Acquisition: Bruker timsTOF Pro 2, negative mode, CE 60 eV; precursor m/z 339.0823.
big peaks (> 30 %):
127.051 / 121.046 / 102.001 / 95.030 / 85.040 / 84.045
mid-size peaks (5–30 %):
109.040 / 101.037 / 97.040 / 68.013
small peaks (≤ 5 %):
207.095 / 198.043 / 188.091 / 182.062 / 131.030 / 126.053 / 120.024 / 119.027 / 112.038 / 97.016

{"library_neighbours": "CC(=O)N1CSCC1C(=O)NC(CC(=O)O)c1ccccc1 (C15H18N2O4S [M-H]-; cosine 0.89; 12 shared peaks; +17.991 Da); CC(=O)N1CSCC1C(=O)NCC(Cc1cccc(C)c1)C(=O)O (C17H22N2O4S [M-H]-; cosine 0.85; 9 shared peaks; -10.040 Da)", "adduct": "[M-H]-", "candidate_formulas": "C15H23ClF2S2 (-0.6 ppm), C15H17FN2O4S (+0.8 ppm), C15H12N6O4 (-7.1 ppm); 95 CHNOPSFCl formulas within 10 ppm", "formula": "C15H17FN2O4S", "smiles": "CC(=O)N1CSCC1C(=O)NC(CC(=O)O)c1ccc(F)cc1", "name": "3-[(3-acetyl-1,3-thiazolidin-4-yl)formamido]-3-(4-fluorophenyl)propanoic acid"}
